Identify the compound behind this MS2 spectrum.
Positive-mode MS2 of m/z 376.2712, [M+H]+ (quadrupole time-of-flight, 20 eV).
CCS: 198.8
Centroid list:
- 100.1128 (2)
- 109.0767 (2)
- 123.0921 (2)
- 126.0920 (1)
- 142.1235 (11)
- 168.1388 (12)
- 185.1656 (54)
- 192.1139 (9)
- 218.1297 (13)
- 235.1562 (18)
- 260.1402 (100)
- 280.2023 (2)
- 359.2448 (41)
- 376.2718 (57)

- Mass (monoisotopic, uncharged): 375.2634
- The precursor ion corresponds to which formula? C20H34N5O2+
- Give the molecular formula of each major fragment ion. 359.2448 C20H31N4O2+, 260.1402 C14H18N3O2+, 235.1562 C12H19N4O+, 218.1297 C12H16N3O+, 192.1139 C10H14N3O+, 185.1656 C10H21N2O+, 168.1388 C10H18NO+, 142.1235 C8H16NO+
- Any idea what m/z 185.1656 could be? C10H21N2O+
- What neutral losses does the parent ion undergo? H3N (ammonia) to 359.2448
- Identify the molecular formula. C20H33N5O2
- DBE: 7
- Structural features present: amide, lactam, secondary amine, pyrazole
- Any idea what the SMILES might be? CCn1cc(C2NC(=O)CCC2NC(C)CC(=O)N2CCCCCC2)cn1
